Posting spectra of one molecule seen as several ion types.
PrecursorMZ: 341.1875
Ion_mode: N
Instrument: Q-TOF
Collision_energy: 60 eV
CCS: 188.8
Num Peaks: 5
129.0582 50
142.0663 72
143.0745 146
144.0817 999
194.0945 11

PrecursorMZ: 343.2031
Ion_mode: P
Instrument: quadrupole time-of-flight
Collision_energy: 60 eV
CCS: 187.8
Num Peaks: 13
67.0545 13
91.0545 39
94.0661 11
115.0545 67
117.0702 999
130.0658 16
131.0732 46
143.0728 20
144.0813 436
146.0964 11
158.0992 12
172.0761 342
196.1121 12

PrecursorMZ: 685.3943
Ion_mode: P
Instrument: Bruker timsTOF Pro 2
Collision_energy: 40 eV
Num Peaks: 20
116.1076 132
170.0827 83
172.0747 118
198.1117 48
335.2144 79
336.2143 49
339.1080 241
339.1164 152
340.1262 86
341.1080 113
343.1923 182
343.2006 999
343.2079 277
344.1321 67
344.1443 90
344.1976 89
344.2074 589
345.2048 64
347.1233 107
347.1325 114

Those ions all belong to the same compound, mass 342.1948 from 341.1875 as [M-H]-, 342.1958 from 343.2031 as [M+H]+, 342.1935 from 685.3943 as [2M+H]+.
What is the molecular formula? C20H26N2O3. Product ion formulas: from the [2M+H]+ precursor, 170.0827 C8H12NO3+; 116.1076 C6H14NO+. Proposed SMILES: Cc1ccc2[nH]c(C(=O)N3CC(C)OC4(CCOCC4)C3)cc2c1C. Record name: 4-(4,5-dimethyl-1H-indole-2-carbonyl)-2-methyl-1,9-dioxa-4-azaspiro[5.5]undecane.
